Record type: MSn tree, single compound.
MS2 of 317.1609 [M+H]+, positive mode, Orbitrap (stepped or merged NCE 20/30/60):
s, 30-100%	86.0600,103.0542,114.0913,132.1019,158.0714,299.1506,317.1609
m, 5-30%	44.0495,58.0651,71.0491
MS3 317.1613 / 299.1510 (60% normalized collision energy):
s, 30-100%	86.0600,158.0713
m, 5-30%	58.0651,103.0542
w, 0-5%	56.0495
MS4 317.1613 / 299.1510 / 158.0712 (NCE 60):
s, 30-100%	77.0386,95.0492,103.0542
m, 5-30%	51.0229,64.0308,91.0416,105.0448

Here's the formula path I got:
C16H21N4O3+, minus H2O gives C16H19N4O2+, minus C7H11NO2 gives C9H8N3+
Formula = C16H20N4O3
Smiles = O=C(Cc1cnn(-c2ccccc2)n1)N1CCOCC1CCO
